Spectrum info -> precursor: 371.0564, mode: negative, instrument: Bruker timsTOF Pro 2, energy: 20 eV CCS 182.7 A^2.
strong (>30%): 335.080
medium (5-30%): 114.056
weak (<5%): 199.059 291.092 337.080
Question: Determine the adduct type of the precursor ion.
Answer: [M+Cl]-
Question: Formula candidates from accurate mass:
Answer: C16H17ClN2O4 (-2.0 ppm), C13H16F3N2O3P (+5.8 ppm), C12H13ClN8O2 (+5.9 ppm), C18H13FN4S (+7.4 ppm); 95 CHNOPSFCl formulas within 10 ppm
Question: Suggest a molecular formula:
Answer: C16H17ClN2O4
Question: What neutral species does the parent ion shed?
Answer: ClH (hydrogen chloride) to 335.080
Question: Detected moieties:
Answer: carboxylic acid; amide; lactam; benzene ring; pyrrolidine; aryl chloride
Question: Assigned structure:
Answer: O=C(O)C1CCN(C(=O)C2CCN(c3ccc(Cl)cc3)C2=O)C1
